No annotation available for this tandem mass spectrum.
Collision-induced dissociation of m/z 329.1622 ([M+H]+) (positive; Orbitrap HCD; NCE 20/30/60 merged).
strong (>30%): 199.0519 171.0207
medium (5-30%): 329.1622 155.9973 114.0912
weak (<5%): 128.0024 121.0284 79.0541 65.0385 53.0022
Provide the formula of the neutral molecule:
C16H25ClN2O3
Inferred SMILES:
CCOc1c(Cl)cc(CNCCN2CCOCC2)cc1OC
